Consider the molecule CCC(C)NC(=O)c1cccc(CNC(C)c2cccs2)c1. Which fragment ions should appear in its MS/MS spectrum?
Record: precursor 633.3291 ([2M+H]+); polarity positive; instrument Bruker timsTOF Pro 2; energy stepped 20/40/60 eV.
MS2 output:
207.150  1.000 = C12H19N2O+
111.027  0.346 = C6H7S+
190.123  0.293 = C12H16NO+
119.050  0.179 = C8H7O+
317.168  0.142 = C18H25N2OS+
134.061  0.021 = C8H8NO+
